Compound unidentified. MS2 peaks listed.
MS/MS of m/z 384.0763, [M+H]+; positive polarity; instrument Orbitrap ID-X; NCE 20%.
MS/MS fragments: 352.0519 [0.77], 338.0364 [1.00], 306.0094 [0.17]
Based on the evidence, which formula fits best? C18H19Cl2NO4
Q: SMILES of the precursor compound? C1(C(=O)OC)=C(C)NC(C)=C(C(=O)OCC)C1c1cccc(Cl)c1Cl
What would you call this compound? felodipine
